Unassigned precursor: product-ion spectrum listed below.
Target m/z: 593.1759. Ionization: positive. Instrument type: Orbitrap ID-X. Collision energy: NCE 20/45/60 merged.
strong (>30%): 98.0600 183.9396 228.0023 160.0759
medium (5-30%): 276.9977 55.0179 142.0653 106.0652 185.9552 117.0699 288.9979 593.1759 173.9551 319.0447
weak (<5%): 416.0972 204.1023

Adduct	[M]+
Precursor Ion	C30H34BrN4O4+
Fragments	276.9977 C12H10BrN2O+; 228.0023 C9H11BrNO+; 183.9396 C6H3BrNO+; 160.0759 C10H10NO+; 142.0653 C10H8N+; 106.0652 C7H8N+; 98.0600 C5H8NO+; 55.0179 C3H3O+
Formula	C30H34BrN4O4+
Groups	amide; carbamate; benzene ring; pyridine; aryl bromide
Smiles	CCC[n+]1cc(Br)cc(C(=O)N(CCC(=O)NCCOC(=O)N2CCc3ccccc3C2)c2ccccc2)c1
